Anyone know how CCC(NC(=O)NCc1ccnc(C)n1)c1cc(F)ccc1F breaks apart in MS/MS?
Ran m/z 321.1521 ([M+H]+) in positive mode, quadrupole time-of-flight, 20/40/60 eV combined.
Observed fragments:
95.0611 323
97.0767 182 C5H9N2+
107.0611 95
122.0719 329
124.0874 999 C6H10N3+
127.0360 229 C7H5F2+
150.0667 569 C7H8N3O+
321.1527 94 C16H19F2N4O+
